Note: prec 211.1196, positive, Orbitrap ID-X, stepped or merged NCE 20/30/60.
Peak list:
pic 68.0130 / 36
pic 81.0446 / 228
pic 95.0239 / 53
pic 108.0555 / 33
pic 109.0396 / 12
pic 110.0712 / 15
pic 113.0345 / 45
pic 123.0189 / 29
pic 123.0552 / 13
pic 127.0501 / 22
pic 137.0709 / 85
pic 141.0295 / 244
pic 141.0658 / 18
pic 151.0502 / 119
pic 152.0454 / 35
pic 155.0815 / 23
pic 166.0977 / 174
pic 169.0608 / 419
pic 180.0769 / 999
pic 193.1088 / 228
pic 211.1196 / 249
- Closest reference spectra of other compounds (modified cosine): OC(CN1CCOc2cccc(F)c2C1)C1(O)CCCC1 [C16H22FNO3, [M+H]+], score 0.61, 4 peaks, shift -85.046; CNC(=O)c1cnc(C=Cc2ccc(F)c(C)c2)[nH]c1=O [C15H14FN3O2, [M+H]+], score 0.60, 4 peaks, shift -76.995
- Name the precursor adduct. [M+H]+
- What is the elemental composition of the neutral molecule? C9H14N4O2
- Precursor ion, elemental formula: C9H15N4O2+
- Formula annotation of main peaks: 193.1088 C9H13N4O+, 180.0769 C8H10N3O2+, 152.0454 C6H6N3O2+, 151.0502 C7H7N2O2+, 137.0709 C7H9N2O+, 108.0555 C5H6N3+
- Equivalents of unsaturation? 5
- Which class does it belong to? Carboxylic acids and derivatives / Carboxylic acid derivatives
- Predicted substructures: amide; imidazole
- SMILES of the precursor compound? CCn1cnc(C(=O)NC)c1C(=O)NC
- Proper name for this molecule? Etimizol
